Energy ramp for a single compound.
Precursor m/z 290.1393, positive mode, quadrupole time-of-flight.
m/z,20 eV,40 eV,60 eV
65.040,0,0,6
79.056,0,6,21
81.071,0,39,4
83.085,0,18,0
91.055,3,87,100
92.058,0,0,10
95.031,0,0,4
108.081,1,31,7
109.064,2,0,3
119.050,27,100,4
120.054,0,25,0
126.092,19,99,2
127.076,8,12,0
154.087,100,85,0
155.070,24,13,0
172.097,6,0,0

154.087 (C8H12NO2+) is most intense at low collision energy but is overtaken by 91.055 (C7H7+) at high collision energy.
Adduct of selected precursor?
[M+H]+
Major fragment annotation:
155.070 C8H11O3+, 154.087 C8H12NO2+, 127.076 C7H11O2+, 126.092 C7H12NO+, 119.050 C8H7O+, 108.081 C7H10N+, 91.055 C7H7+, 83.085 C6H11+
Which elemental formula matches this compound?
C16H19NO4
Tentative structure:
O=C(O)C1CCCCC1C(=O)NC1COc2ccccc21
Compound:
2-[(2,3-dihydro-1-benzofuran-3-yl)carbamoyl]cyclohexane-1-carboxylic acid
